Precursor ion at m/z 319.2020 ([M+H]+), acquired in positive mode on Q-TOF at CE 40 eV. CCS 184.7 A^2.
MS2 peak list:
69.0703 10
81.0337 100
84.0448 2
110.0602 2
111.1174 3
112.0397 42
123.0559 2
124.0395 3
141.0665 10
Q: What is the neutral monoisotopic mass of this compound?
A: 318.1943
Q: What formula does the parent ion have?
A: C18H27N2O3+
Q: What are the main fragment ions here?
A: 141.0665 C6H9N2O2+, 112.0397 C5H6NO2+, 81.0337 C5H5O+, 69.0703 C5H9+
Q: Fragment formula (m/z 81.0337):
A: C5H5O+
Q: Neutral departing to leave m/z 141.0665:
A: C12H18O
Q: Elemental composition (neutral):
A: C18H26N2O3
Q: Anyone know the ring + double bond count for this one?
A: 7
Q: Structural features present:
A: amide, lactam, furan, long alkyl chain
Q: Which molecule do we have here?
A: N-cyclooctyl-1-[(furan-2-yl)methyl]-5-oxopyrrolidine-3-carboxamide
Q: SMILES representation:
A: O=C(NC1CCCCCCC1)C1CC(=O)N(Cc2ccco2)C1
